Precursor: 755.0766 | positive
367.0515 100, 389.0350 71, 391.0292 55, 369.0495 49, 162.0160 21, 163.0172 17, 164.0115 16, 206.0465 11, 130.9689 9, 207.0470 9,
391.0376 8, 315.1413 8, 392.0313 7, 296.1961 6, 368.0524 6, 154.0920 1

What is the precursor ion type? [2M+Na]+. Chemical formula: C16H15ClN2O4S. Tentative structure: O=C1COc2cccc(OCC(=O)N(C)Cc3ccc(Cl)s3)c2N1. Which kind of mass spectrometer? Bruker timsTOF Pro 2. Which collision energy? 20/40/60 eV combined. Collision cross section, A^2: 241.4.
